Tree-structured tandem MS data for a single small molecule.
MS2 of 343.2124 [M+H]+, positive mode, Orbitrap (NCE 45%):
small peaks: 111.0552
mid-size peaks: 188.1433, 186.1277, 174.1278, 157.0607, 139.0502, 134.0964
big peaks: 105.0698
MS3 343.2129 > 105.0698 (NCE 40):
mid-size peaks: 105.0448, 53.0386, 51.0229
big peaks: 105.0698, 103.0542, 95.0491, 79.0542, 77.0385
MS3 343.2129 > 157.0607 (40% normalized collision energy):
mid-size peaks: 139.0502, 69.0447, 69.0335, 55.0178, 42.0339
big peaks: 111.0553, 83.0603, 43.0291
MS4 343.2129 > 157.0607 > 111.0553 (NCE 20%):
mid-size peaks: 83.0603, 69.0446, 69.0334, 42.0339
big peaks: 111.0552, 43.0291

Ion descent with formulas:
C19H27N4O2+ -(C11H18N4O2)-> C8H9+
1. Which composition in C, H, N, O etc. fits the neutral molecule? C19H26N4O2
2. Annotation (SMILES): CN1N=C(C(=O)NCC2CCN(CCc3ccccc3)C2)CCC1=O
